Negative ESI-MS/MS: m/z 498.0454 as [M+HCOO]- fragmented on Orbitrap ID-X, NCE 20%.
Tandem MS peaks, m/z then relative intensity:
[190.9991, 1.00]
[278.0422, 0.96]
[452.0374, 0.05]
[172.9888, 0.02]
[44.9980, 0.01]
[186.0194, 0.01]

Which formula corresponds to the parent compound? C18H13F6NO4S
Structure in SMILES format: c1ccc(Oc2cccc(OS(=O)(=O)CCCC(F)(F)F)c2)c(C#N)c1C(F)(F)F
Structure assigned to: BAY 59-3074
